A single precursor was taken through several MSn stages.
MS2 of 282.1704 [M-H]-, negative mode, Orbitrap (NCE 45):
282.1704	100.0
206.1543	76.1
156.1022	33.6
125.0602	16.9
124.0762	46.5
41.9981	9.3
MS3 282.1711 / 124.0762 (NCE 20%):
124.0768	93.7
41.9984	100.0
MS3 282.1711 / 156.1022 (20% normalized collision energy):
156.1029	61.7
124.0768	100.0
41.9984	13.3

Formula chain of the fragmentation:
C15H24NO4-, minus C8H14O3 gives C7H10NO-
C15H24NO4-, minus C7H10O2 gives C8H14NO2-
Question: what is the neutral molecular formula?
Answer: C15H25NO4
Question: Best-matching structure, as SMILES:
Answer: COC1(C(=O)NC2CCC(C(=O)O)CC2)CCCCC1
